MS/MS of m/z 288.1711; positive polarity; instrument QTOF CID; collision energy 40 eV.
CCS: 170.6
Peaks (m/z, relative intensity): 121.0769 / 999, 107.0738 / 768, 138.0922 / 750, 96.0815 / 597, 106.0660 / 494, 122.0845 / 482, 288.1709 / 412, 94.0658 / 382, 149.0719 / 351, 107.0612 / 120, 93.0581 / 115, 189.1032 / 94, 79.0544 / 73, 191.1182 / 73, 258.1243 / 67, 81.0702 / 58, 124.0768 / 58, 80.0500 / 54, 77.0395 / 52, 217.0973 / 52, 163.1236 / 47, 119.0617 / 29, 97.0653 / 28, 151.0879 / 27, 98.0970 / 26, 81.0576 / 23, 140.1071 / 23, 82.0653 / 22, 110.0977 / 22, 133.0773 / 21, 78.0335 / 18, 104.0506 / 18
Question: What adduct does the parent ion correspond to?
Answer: [M+H]+
Question: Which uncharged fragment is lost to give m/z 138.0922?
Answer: C8H10N2O
Question: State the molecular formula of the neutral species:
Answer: C16H21N3O2
Question: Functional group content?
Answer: amide; pyridine
Question: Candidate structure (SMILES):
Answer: Cc1cnccc1CNC(=O)C(C)(C)c1c(C)noc1C
